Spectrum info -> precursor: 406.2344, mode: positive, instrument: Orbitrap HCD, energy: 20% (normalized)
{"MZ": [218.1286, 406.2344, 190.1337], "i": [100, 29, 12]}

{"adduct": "[M+H]+", "formula": "C22H27N7O", "fragments": "218.1286 C12H16N3O+; 190.1337 C11H16N3+", "smiles": "C1CCC(C(=O)Nc2n[nH]c(CCc3ccccc3)n2)CN1c1nc(C)cc(C)n1"}
